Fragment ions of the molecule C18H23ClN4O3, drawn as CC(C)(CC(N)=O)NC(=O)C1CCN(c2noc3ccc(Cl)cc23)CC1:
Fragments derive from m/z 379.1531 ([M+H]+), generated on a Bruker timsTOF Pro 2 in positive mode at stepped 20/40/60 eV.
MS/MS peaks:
Weak, ≤ 5 %: [83.050, 152.998, 207.032, 264.067]
Medium, 5–30 %: [154.006, 181.017, 235.064, 263.069, 362.127, 379.153]
Strong, > 30 %: [262.075]
CCS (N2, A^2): 185.7
